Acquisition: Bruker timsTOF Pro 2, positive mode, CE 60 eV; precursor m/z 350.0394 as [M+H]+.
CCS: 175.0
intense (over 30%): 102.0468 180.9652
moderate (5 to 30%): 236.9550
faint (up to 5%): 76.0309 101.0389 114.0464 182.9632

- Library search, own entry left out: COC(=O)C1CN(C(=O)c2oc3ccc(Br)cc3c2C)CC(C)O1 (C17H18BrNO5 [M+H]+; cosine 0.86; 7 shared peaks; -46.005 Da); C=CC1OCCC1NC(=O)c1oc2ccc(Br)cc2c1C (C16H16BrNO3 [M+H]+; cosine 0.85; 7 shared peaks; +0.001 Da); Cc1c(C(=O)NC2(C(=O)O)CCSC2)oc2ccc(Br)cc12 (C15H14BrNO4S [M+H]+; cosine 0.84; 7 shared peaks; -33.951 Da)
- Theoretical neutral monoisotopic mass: 349.0314
- Proposed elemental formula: C16H16BrNO3
- What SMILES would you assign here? Cc1cc(Br)c2oc(C(=O)N3CC(O)(C4CC4)C3)cc2c1
- What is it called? 1-(7-bromo-5-methyl-1-benzofuran-2-carbonyl)-3-cyclopropylazetidin-3-ol
